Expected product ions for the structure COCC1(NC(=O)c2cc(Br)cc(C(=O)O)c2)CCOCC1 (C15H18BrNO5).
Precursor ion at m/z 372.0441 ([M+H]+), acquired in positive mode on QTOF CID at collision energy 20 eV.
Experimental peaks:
strong (>30%): 97.0650 243.9604 340.0186 372.0445
medium (5-30%): 129.0915 226.9338
weak (<5%): 79.0544
